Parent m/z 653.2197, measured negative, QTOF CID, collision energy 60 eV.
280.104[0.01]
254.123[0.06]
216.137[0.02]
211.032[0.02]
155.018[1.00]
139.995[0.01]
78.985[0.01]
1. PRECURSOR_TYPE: [2M-H]-
2. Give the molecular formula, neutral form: C15H21NO5S
3. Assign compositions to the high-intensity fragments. 254.123 C13H20NO2S-; 155.018 C7H7O2S-
4. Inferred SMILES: CC(C)(C)CN(CC(=O)O)C(=O)c1ccc(S(C)(=O)=O)cc1
